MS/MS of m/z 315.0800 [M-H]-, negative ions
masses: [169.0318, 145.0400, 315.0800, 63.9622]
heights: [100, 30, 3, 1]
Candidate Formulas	C14H18F2N2S2 (-2.1 ppm), C16H16N2O3S (-2.8 ppm), C9H21N2O6PS (+4.7 ppm); 34 CHNOPSFCl formulas within 5 ppm
Formula	C16H16N2O3S
Fragments	169.0318 C8H9O2S-, 145.0400 C8H5N2O-
Smiles	Cc1ccc(S(=O)(=O)N2CC(=O)Nc3ccccc32)cc1C
Name	4-[(3,4-dimethylphenyl)sulfonyl]-3,4-dihydro-2(1H)-quinoxalinone
Instrument	Orbitrap ID-X
Collision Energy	20% (normalized)
